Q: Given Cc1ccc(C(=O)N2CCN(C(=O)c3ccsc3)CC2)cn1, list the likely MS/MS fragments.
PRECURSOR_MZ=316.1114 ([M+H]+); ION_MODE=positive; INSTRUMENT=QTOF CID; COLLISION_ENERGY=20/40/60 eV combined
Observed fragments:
strong (>30%): 92.0500 110.9905 120.0445 316.1120
medium (5-30%): 82.9946
weak (<5%): 65.0389 122.0616
Ion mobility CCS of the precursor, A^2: 175.9
